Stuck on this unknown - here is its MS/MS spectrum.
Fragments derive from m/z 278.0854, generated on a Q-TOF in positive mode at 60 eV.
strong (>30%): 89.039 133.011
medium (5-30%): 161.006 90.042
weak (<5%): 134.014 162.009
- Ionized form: [M+H]+
- Which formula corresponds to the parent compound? C14H15NO3S
- Best-matching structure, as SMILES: c1cccc2c(C(=O)N3CC(O)C(OC)C3)csc12
- Name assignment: rac-(3R,4R)-1-(1-benzothiophene-3-carbonyl)-4-methoxypyrrolidin-3-ol
